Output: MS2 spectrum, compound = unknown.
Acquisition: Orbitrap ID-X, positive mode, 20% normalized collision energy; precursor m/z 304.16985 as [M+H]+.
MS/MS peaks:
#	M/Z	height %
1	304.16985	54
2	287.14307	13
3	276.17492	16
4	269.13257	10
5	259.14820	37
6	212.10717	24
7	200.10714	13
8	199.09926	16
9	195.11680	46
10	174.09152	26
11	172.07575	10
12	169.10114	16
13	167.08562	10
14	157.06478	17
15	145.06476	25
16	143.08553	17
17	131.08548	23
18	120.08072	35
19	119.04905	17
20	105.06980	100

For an [M+H]+ ion, the uncharged species has mass 304.16985 - 1.0073 = 303.1626 Da.
9 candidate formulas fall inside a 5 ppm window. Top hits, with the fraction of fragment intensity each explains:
C13H23ClFN5 -0.1 ppm, 64%
C21H21NO +0.9 ppm, 98%
C11H19F2N7O +2.2 ppm, 78%
C18H22FNO2 -2.9 ppm, 84%
C9H24F2N5O2P -3.3 ppm, 48%
The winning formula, C21H21NO, shows a +0.9 ppm deviation and RDBE 12.
Assigned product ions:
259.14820 C20H19+, loss of CH3NO
212.10717 C14H14NO+, loss of C7H8
174.09152 C11H12NO+, loss of C10H10
145.06476 C10H9O+, loss of C11H13N
131.08548 C10H11+, loss of C11H11NO
The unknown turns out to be Ubiquitin Isopeptidase Inhibitor II, F6; its formula is C21H21NO and its SMILES is c1cc(C)ccc1C=C1CNCC(=Cc2ccc(C)cc2)C1=O.
